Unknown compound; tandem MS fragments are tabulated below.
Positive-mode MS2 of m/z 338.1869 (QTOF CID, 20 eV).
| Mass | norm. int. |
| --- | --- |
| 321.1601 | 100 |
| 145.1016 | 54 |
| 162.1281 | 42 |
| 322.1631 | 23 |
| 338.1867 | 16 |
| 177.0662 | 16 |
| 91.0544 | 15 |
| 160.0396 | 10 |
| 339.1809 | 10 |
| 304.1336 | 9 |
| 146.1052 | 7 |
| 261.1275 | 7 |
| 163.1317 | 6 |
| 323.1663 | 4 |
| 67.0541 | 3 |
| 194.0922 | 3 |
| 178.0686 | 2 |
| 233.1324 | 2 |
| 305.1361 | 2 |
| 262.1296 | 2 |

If [M+H]+ is correct, the neutral compound is 338.1869 - 1.0073 = 337.1796 Da.
Note: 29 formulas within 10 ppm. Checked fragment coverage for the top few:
C11H25FN7O2P +1.4 ppm, 66%
C20H23N3O2 +1.8 ppm, 83%
C15H24ClN7 +4.3 ppm, 68%
C20H23N3O2 explains the most fragment signal, so it is taken as the formula (+1.8 ppm, 11 rings plus double bonds).
Proposed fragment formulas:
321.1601 C20H21N2O2+, loss of ammonia (H3N)
177.0662 C9H9N2O2+, loss of C11H15N
162.1281 C11H16N+, loss of C9H8N2O2
145.1016 C11H13+, loss of C9H11N3O2
91.0544 C7H7+, loss of C13H17N3O2; benzyl/tropylium
Pieces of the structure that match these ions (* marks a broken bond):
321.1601 *C(=O)c1cccc(CNC(=O)NCC2(c3ccccc3)CCC2)c1
177.0662 *C(=O)NCc1cccc(C(N)=O)c1
162.1281 *NCC1(c2ccccc2)CCC1
145.1016 *CC1(c2ccccc2)CCC1
The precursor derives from 3-[({[(1-phenylcyclobutyl)methyl]carbamoyl}amino)methyl]benzamide (C20H23N3O2), SMILES NC(=O)c1cccc(CNC(=O)NCC2(c3ccccc3)CCC2)c1.
